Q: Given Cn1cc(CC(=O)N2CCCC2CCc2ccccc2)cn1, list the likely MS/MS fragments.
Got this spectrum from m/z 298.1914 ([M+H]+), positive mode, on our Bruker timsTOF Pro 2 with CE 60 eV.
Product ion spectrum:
M/Z rel_int
65.039 4
68.050 3
91.055 81
95.061 100
105.071 3
115.055 19
117.070 23
123.056 11
CCS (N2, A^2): 170.4
